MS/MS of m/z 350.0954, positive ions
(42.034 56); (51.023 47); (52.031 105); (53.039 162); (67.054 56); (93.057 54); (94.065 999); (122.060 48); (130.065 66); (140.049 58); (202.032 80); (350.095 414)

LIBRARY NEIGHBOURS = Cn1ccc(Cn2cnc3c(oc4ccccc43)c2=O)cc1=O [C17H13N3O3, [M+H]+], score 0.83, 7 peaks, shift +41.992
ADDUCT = [M+H]+
FORMULA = C19H15N3O2S
SMILES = Cn1ccc(Cn2cnc3cc(-c4ccccc4)sc3c2=O)cc1=O
INSTRUMENT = Orbitrap ID-X, MSn scans merged into one pseudo-MS2
COLLISION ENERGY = NCE 20/40/45/60 merged
